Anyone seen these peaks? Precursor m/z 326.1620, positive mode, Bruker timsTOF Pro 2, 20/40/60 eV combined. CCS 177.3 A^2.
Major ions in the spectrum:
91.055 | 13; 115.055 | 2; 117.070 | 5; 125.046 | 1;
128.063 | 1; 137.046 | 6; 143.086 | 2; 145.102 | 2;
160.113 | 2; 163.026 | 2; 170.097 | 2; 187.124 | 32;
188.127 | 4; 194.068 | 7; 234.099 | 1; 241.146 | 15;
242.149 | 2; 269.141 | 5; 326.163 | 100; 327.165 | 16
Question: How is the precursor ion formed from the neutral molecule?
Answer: [M+H]+
Question: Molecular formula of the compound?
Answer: C17H19N5O2
Question: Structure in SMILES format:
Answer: Cn1c(=O)[nH]c2nc(N3CCCC(c4ccccc4)C3)[nH]c2c1=O
